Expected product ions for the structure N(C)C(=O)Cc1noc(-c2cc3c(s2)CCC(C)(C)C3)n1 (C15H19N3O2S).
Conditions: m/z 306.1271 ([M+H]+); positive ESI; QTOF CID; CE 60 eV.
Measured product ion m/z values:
91.0546=18
97.0109=10 <C5H5S+>
109.0111=22 <C6H5S+>
117.0703=15
123.0269=8 <C7H7S+>
131.0853=12
135.0196=23
137.0062=32
149.0410=8 <C9H9S+>
150.0471=12
160.0222=17
161.0299=35
177.0738=16
193.0690=100
195.0661=8
217.0928=11
Collision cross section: 174.7
